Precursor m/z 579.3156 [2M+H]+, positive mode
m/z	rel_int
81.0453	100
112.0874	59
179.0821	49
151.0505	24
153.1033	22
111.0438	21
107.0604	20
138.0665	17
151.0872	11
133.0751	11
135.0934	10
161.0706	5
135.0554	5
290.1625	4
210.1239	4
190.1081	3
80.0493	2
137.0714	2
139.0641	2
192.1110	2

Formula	C14H19N5O2
Smiles	CN(Cc1cc[nH]n1)C(=O)C1CCCOC1c1cn[nH]c1
Name	(2R,3R)-N-methyl-N-[(1H-pyrazol-3-yl)methyl]-2-(1H-pyrazol-4-yl)oxane-3-carboxamide
Instrument	Bruker timsTOF Pro 2
Collision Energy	60 eV
Ccs	225.1
